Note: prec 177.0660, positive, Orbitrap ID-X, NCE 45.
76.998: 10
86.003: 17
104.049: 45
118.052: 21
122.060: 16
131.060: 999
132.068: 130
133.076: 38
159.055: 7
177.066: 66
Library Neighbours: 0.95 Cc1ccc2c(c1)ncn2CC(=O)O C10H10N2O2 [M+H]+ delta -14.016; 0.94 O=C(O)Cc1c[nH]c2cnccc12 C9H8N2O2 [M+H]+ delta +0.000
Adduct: [M+H]+
Neutral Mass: 176.0586
Formula: C9H8N2O2
Fragments: 133.076 C8H9N2+, 132.068 C8H8N2+, 131.060 C8H7N2+
Neutral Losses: CO2 (carbon dioxide) to 133.076, CH2O2 (formic acid (or H2O + CO)) to 131.060
Smiles: O=C(O)Cc1c[nH]c2ncccc12
